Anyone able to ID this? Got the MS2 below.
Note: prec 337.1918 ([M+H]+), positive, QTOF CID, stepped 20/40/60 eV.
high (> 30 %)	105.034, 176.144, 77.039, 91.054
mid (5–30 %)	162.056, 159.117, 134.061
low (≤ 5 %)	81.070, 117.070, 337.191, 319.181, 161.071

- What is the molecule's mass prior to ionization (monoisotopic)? 336.1838
- Best-matching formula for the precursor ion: C21H25N2O2+
- Assign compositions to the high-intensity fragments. 176.144 C12H18N+; 162.056 C9H8NO2+; 159.117 C12H15+; 134.061 C8H8NO+; 105.034 C7H5O+; 91.054 C7H7+; 81.070 C6H9+; 77.039 C6H5+
- Which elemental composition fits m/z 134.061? C8H8NO+
- For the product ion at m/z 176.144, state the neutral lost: C9H7NO2
- Signature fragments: 105.034 = benzoyl, 91.054 = benzyl/tropylium, 77.039 = phenyl
- Molecular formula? C21H24N2O2
- RDB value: 11
- What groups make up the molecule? amide; benzene ring
- Structural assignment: O=C(CNC(=O)c1ccccc1)NC1CCC(c2ccccc2)CC1
